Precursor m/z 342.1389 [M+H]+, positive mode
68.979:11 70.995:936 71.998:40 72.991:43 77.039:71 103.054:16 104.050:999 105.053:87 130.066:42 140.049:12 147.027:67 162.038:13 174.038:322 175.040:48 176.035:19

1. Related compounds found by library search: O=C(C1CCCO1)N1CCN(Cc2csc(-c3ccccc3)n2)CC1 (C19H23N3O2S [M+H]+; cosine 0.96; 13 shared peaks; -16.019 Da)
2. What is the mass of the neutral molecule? 341.1310
3. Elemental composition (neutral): C17H19N5OS
4. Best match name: 4-[(2-phenyl-1,3-thiazol-4-yl)methyl]-2-[(1H-1,2,4-triazol-1-yl)methyl]morpholine
5. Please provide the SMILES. c1ccc(-c2nc(CN3CCOC(Cn4cncn4)C3)cs2)cc1
6. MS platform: Bruker timsTOF Pro 2
7. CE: 60 eV
8. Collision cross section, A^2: 177.2
